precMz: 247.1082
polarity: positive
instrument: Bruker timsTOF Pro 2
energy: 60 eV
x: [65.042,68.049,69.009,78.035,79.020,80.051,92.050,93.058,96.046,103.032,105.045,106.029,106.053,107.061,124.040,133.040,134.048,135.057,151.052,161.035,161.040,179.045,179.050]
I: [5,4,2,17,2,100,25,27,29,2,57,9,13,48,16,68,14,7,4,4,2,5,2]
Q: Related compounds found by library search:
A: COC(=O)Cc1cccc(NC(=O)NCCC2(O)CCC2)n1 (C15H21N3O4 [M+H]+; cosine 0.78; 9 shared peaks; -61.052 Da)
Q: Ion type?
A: [M+H]+
Q: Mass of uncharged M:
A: 246.1004
Q: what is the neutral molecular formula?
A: C13H14N2O3
Q: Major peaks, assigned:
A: 134.048 C7H6N2O+, 133.040 C7H5N2O+, 107.061 C6H7N2+, 106.053 C6H6N2+, 105.045 C6H5N2+
Q: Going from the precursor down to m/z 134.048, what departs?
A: C6H9O2
Q: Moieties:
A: carboxylic acid; benzene ring; imidazole
Q: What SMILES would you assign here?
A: O=C(O)c1ccc2c(c1)[nH]c(=O)n2C1CCCC1
Q: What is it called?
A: 1-cyclopentyl-2-oxo-2,3-dihydro-1H-1,3-benzodiazole-5-carboxylic acid
